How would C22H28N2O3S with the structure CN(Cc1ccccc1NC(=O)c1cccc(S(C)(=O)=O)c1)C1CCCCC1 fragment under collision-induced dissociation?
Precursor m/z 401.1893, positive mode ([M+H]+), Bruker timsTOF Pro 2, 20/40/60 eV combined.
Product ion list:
# S [above 30% of base peak]
132.045 [C8H6NO+] 169.032 183.012 [C8H7O3S+] 288.069 [C15H14NO3S+] 401.190 [C22H29N2O3S+]
# M [5-30%]
114.128 [C7H16N+] 155.016 [C7H7O2S+] 180.081 [C13H10N+] 209.084 [C14H11NO+]
# W [below 5%]
107.049 [C7H7O+] 171.028 290.068
Ion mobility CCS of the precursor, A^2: 199.2
